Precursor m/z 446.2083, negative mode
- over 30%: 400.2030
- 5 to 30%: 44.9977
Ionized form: [M+HCOO]-. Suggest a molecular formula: C25H27N3O2. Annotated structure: c1c(C(=O)NC2CC3(CCN(C)CC3)Oc3ccccc32)c(C)nc2ccccc12. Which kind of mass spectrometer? Orbitrap ID-X. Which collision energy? NCE 15.
